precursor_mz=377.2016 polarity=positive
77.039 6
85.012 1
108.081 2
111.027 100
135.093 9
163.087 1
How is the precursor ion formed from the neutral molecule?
[M+H]+
What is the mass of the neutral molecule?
376.1933
What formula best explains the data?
C19H28N4O2S
Precursor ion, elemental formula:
C19H29N4O2S+
Can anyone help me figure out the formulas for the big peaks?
135.093 C8H11N2+; 111.027 C6H7S+
Tentative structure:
COCCN1C(=O)CC(CNCc2sccc2C)C1c1cnn(C)c1C
Instrument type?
Bruker timsTOF Pro 2
Energy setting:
60 eV
Collision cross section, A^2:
190.5
